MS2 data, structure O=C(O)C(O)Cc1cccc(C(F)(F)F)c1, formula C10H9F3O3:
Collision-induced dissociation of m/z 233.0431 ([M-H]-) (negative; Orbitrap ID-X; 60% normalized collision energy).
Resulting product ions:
strong (>30%): 72.993 145.027
medium (5-30%): 44.998 159.042 169.026 171.042 187.037 189.016
